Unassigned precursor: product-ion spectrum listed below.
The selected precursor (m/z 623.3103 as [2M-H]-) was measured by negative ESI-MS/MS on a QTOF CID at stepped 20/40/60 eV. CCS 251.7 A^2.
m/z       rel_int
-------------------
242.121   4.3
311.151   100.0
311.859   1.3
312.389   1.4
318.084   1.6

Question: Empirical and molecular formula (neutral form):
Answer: C17H20N4O2
Question: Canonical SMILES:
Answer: O=C(O)C1CC(NC2CCc3ccccc32)C(n2ccnn2)C1
